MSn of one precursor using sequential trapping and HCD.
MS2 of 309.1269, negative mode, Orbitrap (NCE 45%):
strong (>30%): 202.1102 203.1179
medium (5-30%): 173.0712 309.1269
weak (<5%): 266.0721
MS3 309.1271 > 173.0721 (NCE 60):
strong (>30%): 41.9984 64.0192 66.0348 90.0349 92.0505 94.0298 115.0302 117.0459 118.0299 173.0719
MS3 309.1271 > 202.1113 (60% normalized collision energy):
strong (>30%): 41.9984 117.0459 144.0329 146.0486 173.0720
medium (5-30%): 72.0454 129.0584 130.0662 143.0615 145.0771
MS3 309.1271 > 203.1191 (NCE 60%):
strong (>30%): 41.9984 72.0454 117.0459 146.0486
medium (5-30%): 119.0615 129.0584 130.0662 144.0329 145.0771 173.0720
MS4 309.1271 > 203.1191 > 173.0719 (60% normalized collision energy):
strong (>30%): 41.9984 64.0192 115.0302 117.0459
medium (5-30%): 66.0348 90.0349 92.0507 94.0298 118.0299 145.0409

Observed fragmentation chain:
C15H21N2O3S- -(C5H12O2S)-> C10H9N2O-
C15H21N2O3S- -(C3H7O2S)-> C12H14N2O-
C15H21N2O3S- -(C3H6O2S)-> C12H15N2O- -(C2H6)-> C10H9N2O-
ADDUCT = [M-H]-
FORMULA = C15H22N2O3S
SMILES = N(c1ccc2c(c1)CCCN2C(=O)CC)S(=O)(=O)C(C)C
